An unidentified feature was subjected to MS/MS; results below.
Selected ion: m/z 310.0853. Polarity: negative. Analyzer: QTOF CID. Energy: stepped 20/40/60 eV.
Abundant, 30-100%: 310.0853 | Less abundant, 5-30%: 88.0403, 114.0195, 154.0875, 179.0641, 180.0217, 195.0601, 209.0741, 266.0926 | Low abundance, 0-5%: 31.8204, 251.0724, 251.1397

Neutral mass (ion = [M-H]-): 310.0853 + 1.0073 = 311.0926 Da.
How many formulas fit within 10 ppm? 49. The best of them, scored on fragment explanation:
C15H18ClNO4 +0.5 ppm, 95%
C14H18NO5P +1.0 ppm, 95%
C12H20F2NO2PS +1.7 ppm, 95%
C9H19ClN5O3P +3.8 ppm, 95%
C9H13N9O2S +4.1 ppm, 95%
Fragment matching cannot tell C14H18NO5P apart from C15H18ClNO4; the correct formula is C15H18ClNO4 (+0.5 ppm, RDBE 7).
Fragment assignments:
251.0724 C13H14ClNO2-, loss of C2H3O2
209.0741 C12H14ClO-, loss of C3H3NO3
195.0601 C11H12ClO-, loss of C4H5NO3
180.0217 C9H7ClNO-, loss of C6H10O3
179.0641 C11H12Cl-, loss of C4H5NO4
154.0875 C8H12NO2-, loss of C7H5ClO2
114.0195 C4H4NO3-, loss of C11H13ClO
88.0403 C3H6NO2-, loss of C12H11ClO2
The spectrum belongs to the C15H18ClNO4 compound CN(CC(=O)O)C(=O)C1(c2ccccc2Cl)CCOCC1.
